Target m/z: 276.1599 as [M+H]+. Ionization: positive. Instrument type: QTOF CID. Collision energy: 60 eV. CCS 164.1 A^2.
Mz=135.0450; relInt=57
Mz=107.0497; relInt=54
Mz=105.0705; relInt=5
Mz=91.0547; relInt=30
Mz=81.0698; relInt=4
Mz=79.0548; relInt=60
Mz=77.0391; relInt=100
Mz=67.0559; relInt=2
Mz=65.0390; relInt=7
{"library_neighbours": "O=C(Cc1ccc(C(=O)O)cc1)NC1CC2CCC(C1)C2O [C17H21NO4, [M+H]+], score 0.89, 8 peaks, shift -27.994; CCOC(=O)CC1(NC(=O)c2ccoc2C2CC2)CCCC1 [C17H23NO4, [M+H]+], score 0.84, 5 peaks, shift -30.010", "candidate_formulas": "C16H21NO3 (+1.7 ppm), C14H23F2NS (+2.5 ppm), C9H18FN7O2 (+7.4 ppm); 9 CHNOPSFCl formulas within 10 ppm", "formula": "C16H21NO3", "groups": "amide, phenol, benzene ring", "smiles": "N(C(=O)c1cc(C)ccc1O)C1CCOC(C2CC2)C1", "name": "N-(2-cyclopropyloxan-4-yl)-2-hydroxy-5-methylbenzamide"}
